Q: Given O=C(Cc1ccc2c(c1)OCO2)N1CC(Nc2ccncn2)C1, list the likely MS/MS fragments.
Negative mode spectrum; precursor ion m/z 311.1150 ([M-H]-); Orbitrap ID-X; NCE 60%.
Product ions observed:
107.050 (100), 133.029 (73), 41.998 (60), 120.056 (54), 94.040 (37), 93.034 (36), 93.045 (26), 65.039 (18), 151.039 (17), 89.039 (16), 44.998 (13), 135.044 (13), 67.019 (12)
